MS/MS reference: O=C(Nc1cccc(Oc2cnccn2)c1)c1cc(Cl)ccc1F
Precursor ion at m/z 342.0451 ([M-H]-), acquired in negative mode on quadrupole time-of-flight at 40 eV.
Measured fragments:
m/z (Th)	Height	label
128.9920	1.00	C6H3ClF-
172.0276	0.05
212.0425	0.03
212.0458	0.02	C11H6N3O2-
Collision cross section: 182.2
